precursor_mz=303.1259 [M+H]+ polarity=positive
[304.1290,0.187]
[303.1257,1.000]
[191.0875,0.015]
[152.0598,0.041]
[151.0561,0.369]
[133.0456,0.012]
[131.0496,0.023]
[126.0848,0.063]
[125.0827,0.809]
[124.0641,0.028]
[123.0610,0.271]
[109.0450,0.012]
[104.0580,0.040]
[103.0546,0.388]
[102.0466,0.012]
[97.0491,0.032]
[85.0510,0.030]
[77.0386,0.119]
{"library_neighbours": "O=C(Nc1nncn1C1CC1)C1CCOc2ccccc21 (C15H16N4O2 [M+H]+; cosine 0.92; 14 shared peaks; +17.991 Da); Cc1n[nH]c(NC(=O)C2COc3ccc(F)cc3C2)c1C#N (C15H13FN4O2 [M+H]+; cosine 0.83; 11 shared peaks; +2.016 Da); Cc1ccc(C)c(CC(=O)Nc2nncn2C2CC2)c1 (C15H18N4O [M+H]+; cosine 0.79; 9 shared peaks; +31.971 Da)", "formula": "C15H15FN4O2", "fragments": "151.0561 C9H8FO+; 125.0827 C5H9N4+; 103.0546 C8H7+", "smiles": "n1ncn(C2CC2)c1NC(=O)C1CCOc2c(F)cccc21", "instrument": "Bruker timsTOF Pro 2", "collision_energy": "stepped 20/40/60 eV", "ccs": "163.2"}
